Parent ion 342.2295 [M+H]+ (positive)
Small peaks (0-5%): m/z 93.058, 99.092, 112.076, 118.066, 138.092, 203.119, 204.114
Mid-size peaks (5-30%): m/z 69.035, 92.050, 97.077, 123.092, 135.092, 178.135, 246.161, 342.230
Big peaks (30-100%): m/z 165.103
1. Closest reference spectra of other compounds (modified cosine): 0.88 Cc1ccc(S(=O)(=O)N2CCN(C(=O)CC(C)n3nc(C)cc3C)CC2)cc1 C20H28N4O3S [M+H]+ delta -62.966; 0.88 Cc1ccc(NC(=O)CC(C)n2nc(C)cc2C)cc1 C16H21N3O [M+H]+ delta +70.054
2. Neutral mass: 341.2216
3. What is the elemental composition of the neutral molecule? C19H27N5O
4. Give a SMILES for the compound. c1ccnc(CN2CCN(C(=O)CC(C)n3nc(C)cc3C)CC2)c1
5. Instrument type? Bruker timsTOF Pro 2
6. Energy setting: stepped 20/40/60 eV
7. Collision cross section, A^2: 188.6
